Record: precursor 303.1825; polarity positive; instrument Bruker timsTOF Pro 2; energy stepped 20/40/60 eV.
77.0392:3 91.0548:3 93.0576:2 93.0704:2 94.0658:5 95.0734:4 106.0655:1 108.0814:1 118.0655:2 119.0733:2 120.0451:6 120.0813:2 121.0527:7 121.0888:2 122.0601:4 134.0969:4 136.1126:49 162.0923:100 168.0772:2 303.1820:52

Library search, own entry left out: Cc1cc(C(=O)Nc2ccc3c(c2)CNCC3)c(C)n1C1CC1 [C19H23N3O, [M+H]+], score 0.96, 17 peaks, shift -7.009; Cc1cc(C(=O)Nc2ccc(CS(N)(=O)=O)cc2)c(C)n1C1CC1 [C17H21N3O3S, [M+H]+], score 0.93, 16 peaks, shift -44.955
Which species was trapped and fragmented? [M+H]+
What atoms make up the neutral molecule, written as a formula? C16H22N4O2
For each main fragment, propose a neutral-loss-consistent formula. 162.0923 C10H12NO+, 136.1126 C9H14N+, 120.0451 C7H6NO+
Structure, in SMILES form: c1(NC(=O)c2cc(C)n(C3CC3)c2C)cnn(CCOC)c1
Assigned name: 1-cyclopropyl-N-[1-(2-methoxyethyl)-1H-pyrazol-4-yl]-2,5-dimethyl-1H-pyrrole-3-carboxamide
